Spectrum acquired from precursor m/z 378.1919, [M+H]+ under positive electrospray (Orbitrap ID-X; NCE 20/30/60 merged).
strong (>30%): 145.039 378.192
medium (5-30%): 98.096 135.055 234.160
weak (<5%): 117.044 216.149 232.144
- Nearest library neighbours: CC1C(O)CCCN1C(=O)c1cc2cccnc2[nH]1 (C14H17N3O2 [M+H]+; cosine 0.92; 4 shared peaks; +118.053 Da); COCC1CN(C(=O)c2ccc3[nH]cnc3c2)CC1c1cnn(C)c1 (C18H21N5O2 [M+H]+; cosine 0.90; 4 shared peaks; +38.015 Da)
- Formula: C21H23N5O2
- What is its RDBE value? 13
- Inferred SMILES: O=C(c1ccc2nc[nH]c2c1)N1CCC(Cn2nc3c(cc2=O)CCC3)CC1
